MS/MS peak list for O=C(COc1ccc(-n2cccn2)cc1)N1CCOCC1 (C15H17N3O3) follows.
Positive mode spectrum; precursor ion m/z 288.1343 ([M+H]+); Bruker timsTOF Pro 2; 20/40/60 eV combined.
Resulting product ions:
> 30 %:
288.1347,173.0711
5–30 %:
201.0660,160.0632,159.0556,145.0763,133.0525,132.0629,131.0598,118.0632,100.0760,88.0761
Collision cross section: 174.7
